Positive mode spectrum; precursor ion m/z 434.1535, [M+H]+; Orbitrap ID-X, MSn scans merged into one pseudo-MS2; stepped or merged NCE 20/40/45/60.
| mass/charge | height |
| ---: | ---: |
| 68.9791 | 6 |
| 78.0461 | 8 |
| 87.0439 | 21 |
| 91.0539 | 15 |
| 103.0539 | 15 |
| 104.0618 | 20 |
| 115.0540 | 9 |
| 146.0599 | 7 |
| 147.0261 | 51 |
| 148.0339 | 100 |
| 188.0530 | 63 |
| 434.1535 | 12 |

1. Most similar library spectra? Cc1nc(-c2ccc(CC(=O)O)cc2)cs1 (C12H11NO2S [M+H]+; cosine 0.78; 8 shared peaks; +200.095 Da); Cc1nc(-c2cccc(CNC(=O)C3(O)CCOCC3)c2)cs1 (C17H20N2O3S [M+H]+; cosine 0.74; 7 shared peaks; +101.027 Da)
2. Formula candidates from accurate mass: C24H23N3O3S (+0.5 ppm), C15H24ClN7O6 (-3.3 ppm), C14H24FN9O2S2 (-3.7 ppm), C25H24NO4P (+4.5 ppm); 101 CHNOPSFCl formulas within 5 ppm
3. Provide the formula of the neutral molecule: C24H23N3O3S
4. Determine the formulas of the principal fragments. 188.0530 C11H10NS+, 91.0539 C7H7+, 87.0439 C4H7O2+
5. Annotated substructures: benzene ring, thiazole
6. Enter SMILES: Cc1ccc(-c2csc(Cn3nc(CC4OCCCO4)c4ccccc4c3=O)n2)cc1
7. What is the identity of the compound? PHT-7.3
